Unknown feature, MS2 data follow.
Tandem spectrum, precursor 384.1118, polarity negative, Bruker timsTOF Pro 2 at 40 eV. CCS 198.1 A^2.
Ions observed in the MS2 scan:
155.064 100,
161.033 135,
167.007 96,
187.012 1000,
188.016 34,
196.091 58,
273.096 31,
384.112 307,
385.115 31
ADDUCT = [M-H]-
NEUTRAL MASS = 385.1184
PRECURSOR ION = C16H17F3N5OS-
FORMULA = C16H18F3N5OS
SMILES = Cc1nc(CN2CCN(C(=O)Nc3cccc(C(F)(F)F)n3)CC2)cs1
